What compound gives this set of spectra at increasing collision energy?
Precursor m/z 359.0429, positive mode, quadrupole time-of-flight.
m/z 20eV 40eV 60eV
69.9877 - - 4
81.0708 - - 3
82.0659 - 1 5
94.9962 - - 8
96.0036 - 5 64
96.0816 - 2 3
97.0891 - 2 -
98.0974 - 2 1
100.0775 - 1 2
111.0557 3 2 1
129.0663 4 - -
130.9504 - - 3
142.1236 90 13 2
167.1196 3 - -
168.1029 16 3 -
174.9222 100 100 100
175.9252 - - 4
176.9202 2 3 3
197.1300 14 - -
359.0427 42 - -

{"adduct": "[M+H]+", "fragments": "197.1300 C10H17N2O2+, 174.9222 C5H4BrS+, 168.1029 C9H14NO2+, 142.1236 C8H16NO+, 96.0036 C5H4S+", "formula": "C14H19BrN2O2S", "smiles": "CC1(C2CC2)CN(C(=O)NCc2ccc(Br)s2)CCO1", "name": "N-[(5-bromothiophen-2-yl)methyl]-2-cyclopropyl-2-methylmorpholine-4-carboxamide"}
